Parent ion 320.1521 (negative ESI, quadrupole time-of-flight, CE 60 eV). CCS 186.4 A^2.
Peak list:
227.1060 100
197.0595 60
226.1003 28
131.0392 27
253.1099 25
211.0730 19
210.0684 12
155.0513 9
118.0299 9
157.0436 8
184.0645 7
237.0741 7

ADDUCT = [M-H]-
NEUTRAL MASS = 321.1590
PRECURSOR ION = C18H18N5O-
FRAGMENTS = 227.1060 C13H13N3O-; 226.1003 C13H12N3O-; 211.0730 C12H9N3O-; 210.0684 C12H8N3O-
FORMULA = C18H19N5O
RDBE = 12
GROUPS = aniline nitrogen, benzene ring, pyrimidine
SMILES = Cc1ccc(Oc2ccc(Nc3ccnc(C(C)C)n3)cc2)nn1
